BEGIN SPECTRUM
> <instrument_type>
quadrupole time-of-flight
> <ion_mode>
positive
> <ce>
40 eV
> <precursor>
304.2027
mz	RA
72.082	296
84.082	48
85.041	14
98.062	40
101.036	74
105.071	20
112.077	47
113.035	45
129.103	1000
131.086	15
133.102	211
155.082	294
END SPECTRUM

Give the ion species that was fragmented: [M+H]+
Determine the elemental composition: C17H25N3O2
Which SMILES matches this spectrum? Cc1cc(C)cc(CCNC(=O)NCC(=O)N2CCCC2)c1
